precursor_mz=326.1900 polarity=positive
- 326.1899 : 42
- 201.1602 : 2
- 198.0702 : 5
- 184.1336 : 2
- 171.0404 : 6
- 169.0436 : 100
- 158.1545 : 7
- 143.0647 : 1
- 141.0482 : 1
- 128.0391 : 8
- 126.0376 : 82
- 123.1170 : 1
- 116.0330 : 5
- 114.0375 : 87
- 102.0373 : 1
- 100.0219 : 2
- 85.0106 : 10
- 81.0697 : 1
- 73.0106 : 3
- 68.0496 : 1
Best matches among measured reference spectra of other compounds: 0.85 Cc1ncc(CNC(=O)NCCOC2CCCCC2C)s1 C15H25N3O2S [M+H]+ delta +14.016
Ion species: [M+H]+
What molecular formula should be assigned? C16H27N3O2S
Annotate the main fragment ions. 169.0436 C7H9N2OS+; 158.1545 C9H20NO+; 128.0391 C5H8N2S+; 126.0376 C6H8NS+; 114.0375 C5H8NS+
Can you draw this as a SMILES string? Cc1nc(C)sc1CNC(=O)NCC1CCOC1C(C)(C)C
Instrument: Bruker timsTOF Pro 2
CE: stepped 20/40/60 eV
CCS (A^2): 177.7
